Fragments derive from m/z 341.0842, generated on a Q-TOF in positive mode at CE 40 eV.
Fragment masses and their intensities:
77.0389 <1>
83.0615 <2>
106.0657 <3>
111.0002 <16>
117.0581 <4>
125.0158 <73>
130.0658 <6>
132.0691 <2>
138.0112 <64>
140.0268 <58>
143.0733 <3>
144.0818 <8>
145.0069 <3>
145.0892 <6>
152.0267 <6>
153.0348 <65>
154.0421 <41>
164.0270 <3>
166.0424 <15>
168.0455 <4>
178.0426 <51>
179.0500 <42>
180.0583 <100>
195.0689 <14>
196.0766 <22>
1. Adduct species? [M+H]+
2. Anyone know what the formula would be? C14H17ClN4O2S
3. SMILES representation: Cn1nccc1S(=O)(=O)NC1CCN(c2ccc(Cl)cc2)C1
